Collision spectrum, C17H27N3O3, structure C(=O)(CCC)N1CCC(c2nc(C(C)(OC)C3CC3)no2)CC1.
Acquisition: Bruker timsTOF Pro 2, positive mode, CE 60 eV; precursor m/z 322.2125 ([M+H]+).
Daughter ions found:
S [> 30 %]: 84.0815 94.0657 112.0763
M [5–30 %]: 80.0510 82.0662 92.0505 93.0583 111.0938 161.1074 175.1131
W [≤ 5 %]: 95.0609 109.0770 121.0788 143.0716 147.1003 160.0897
Ion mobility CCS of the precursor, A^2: 170.3
